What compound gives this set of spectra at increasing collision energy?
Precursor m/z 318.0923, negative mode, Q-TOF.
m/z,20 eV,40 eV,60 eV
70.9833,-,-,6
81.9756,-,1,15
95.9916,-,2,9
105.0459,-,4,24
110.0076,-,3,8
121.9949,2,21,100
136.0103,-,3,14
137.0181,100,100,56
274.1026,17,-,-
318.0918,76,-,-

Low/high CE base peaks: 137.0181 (C6H5N2S-) / 121.9949 (C5H2N2S-).
{"adduct": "[M-H]-", "fragments": "274.1026 C14H16N3OS-, 137.0181 C6H5N2S-, 136.0103 C6H4N2S-, 121.9949 C5H2N2S-", "formula": "C15H17N3O3S", "smiles": "Cc1cn2cc(C(=O)N3CC(C(=O)O)C(C4CC4)C3)sc2n1"}
